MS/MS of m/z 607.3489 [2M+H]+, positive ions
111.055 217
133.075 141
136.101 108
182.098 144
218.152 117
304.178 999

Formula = C15H21N5O2
Fragments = 304.178 C15H22N5O2+; 133.075 C8H9N2+; 111.055 C5H7N2O+
Rdbe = 8
Name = 2-[({5H,6H,7H,8H-imidazo[1,2-a]pyridin-6-yl}methyl)(methyl)amino]-N-(5-methyl-1,2-oxazol-3-yl)acetamide
Smiles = Cc1cc(NC(=O)CN(C)CC2CCc3nccn3C2)no1
Instrument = Bruker timsTOF Pro 2
Collision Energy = 60 eV
Ccs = 232.6
